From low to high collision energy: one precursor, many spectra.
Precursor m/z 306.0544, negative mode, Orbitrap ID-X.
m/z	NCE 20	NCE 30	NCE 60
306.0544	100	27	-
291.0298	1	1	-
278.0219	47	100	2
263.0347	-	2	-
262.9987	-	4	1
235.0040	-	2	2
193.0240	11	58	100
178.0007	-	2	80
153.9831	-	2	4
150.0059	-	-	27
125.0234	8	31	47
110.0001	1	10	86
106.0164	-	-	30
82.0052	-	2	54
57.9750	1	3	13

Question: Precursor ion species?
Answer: [M-H]-
Question: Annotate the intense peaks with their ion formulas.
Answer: 278.0219 C11H8N3O4S-, 125.0234 C6H5O3-
Question: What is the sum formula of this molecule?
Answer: C13H13N3O4S
Question: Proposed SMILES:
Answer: COc1coc(C(=O)Nc2nnc(C3CCC3)s2)cc1=O
